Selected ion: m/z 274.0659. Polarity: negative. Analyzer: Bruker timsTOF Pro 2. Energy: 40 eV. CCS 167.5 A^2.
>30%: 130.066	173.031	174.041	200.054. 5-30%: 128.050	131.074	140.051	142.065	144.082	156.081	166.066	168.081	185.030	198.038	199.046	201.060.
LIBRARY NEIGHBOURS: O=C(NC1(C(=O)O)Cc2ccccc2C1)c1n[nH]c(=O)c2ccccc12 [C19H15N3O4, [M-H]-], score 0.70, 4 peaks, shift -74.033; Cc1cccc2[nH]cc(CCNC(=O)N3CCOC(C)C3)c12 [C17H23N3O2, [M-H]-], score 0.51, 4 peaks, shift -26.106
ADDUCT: [M-H]-
CANDIDATE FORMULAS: C11H7F2N7 (+0.3 ppm), C8H16F2NO5P (-0.9 ppm), C13H13N3O2S (+1.2 ppm), C15H14ClNO2 (+6.8 ppm); 35 CHNOPSFCl formulas within 10 ppm
FORMULA: C13H13N3O2S
SMILES: C(c1cnns1)N1CCCc2c(C(=O)O)cccc21
